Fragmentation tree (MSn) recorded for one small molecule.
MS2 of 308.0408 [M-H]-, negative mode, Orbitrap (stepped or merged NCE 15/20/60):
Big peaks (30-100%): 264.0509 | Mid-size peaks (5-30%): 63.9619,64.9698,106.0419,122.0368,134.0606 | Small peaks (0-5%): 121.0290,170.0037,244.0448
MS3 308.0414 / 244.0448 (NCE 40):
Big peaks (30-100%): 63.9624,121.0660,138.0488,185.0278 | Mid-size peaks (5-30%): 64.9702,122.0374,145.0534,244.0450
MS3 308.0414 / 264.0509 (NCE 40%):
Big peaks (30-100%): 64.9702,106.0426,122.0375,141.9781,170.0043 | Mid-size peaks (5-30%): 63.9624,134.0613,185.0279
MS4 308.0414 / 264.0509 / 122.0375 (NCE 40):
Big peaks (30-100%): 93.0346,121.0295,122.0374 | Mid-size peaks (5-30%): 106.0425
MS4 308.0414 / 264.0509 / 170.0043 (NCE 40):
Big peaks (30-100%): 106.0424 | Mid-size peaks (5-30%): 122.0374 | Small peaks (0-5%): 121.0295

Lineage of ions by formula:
C11H12F2NO5S-, minus CHFO2 gives C10H11FNO3S-
C11H12F2NO5S-, minus CO2 gives C10H12F2NO3S-, minus C3H6F2NOS gives C7H6O2-
Elemental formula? C11H13F2NO5S
Suggested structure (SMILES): COc1ccc(S(=O)(=O)NCC(F)F)c(CC(=O)O)c1
